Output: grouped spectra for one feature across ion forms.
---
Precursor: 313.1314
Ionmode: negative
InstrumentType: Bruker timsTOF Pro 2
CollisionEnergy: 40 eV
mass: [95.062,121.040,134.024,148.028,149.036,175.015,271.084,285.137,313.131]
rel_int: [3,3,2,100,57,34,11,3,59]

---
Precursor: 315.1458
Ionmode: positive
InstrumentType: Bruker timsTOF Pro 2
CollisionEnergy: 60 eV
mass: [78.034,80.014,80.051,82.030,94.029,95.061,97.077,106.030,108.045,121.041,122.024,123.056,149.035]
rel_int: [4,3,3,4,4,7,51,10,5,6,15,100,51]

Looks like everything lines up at 314.1387 from 313.1314 as [M-H]-; 314.1385 from 315.1458 as [M+H]+ neutral.
formula	C16H18N4O3
fragments	from the [M+H]+ precursor, 149.035 C7H5N2O2+; 123.056 C6H7N2O+; 106.030 C6H4NO+; 97.077 C5H9N2+; 95.061 C5H7N2+
smiles	CCCn1nc(C)c(C(=O)Nc2ccc3oc(=O)[nH]c3c2)c1C
